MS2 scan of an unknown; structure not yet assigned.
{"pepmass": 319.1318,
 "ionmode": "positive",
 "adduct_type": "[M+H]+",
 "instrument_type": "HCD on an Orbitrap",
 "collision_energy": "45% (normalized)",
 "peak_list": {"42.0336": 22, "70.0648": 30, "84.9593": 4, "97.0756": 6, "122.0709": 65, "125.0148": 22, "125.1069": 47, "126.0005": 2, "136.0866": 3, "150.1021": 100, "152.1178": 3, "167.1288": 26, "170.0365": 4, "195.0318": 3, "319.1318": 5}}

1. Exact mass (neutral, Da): 318.1247
2. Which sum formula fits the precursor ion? C16H20ClN4O+
3. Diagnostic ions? 125.0148 = chlorobenzyl
4. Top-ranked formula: C16H19ClN4O
5. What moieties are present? amide, benzene ring, pyrazole, aryl chloride
6. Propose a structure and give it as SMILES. CCn1nc(C)c(C=NNC(=O)Cc2ccc(Cl)cc2)c1C
